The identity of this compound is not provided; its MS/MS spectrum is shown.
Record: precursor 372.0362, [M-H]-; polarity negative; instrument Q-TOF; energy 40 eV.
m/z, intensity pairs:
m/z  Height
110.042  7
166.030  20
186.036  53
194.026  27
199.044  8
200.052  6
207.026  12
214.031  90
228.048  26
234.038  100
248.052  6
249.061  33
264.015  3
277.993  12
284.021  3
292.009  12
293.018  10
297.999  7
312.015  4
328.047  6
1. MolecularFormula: C15H13F2NO6S
2. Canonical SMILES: COc1cc(F)c(S(=O)(=O)Nc2ccc(F)cc2C(=O)O)cc1OC
3. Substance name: 5-fluoro-2-(2-fluoro-4,5-dimethoxybenzenesulfonamido)benzoic acid
